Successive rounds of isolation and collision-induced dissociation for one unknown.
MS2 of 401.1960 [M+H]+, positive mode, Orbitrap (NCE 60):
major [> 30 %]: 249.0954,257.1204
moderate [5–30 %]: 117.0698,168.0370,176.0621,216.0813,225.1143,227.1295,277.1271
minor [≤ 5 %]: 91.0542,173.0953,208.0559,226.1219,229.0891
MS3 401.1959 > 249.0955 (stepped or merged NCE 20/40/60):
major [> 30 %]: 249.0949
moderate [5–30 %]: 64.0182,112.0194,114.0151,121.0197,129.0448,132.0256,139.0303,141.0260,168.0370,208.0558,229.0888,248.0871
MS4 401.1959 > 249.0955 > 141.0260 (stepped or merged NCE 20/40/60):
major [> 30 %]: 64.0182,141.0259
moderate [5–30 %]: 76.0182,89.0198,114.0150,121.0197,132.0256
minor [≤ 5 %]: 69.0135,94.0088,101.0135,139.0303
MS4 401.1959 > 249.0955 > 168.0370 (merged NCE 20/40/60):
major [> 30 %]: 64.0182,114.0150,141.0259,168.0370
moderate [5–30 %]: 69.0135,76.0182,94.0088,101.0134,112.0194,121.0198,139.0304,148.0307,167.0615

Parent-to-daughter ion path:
C22H24F3N4+ -(C10H13F)-> C12H11F2N4+ -(C5H7N)-> C7H4F2N3+
Which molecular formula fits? C22H23F3N4. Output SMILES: FC(F)(F)c1c(N2CCC(c3ccccc3)CC2)ccn2c(CC3CC3)nnc12.
